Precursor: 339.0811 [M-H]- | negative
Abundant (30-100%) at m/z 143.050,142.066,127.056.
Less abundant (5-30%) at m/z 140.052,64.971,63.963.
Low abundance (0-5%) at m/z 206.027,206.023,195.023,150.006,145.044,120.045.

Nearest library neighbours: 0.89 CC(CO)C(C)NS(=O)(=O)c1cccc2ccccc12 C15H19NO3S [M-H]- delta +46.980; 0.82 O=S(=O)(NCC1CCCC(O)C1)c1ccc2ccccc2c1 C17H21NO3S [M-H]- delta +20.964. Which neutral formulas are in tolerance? C18H16N2O3S (+0.6 ppm), C10H17F5N2O3S (+1.1 ppm), C12H17N6O2PS (+3.7 ppm), C11H18F5O4P (+6.1 ppm), C13H14ClFN6O2 (+9.7 ppm); 94 CHNOPSFCl formulas within 10 ppm. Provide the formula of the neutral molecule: C18H16N2O3S. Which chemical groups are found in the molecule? amide; sulfonamide; benzene ring. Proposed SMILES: NC(=O)c1cccc(CNS(=O)(=O)c2cccc3ccccc23)c1. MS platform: Bruker timsTOF Pro 2. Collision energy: 60 eV. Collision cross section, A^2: 175.1.
